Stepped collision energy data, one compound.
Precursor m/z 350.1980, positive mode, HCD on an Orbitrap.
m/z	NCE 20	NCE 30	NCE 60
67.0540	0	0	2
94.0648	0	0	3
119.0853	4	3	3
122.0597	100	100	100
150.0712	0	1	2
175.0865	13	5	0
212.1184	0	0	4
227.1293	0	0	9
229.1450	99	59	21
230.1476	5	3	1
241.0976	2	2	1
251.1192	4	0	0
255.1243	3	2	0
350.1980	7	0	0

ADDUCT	[M+H]+
FORMULA	C20H23N5O
SMILES	Cc1cc(C(=O)N2CCC(c3nc(-c4ccccc4)n[nH]3)CC2)c(C)[nH]1
